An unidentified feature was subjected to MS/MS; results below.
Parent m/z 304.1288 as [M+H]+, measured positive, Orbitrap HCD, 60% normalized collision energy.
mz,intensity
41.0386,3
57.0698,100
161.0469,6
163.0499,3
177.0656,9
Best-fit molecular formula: C15H17N3O4
Elucidated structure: CC(C)(C)C(=O)Nc1nnc(-c2ccc3c(c2)OCCO3)o1
